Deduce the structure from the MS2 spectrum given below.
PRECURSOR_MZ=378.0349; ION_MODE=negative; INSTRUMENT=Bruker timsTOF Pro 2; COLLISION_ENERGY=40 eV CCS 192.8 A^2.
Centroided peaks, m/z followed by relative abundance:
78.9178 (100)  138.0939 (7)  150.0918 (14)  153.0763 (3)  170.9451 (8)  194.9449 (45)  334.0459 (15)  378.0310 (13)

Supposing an [M-H]- ion, M works out to 378.0349 + 1.0073 = 379.0422 Da.
Allowing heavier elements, C17H18BrNO4 fits at +0.7 ppm (RDBE 9).
So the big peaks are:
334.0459 C16H17BrNO2-, loss of carbon dioxide (CO2)
194.9449 C8H4BrO-, loss of C9H13NO3
150.0918 C9H12NO-, loss of C8H5BrO3
138.0939 C8H12NO-, loss of C9H5BrO3
78.9178 Br-, loss of C17H17NO4; bromide
Product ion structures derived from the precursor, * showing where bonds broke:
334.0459 *CCC1CCCN(C(=O)c2cc3cccc(Br)c3o2)C1
194.9449 *c1cc2cccc(Br)c2o1
Final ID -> O=C(O)CCC1CCCN(C(=O)c2cc3cccc(Br)c3o2)C1 | C17H18BrNO4
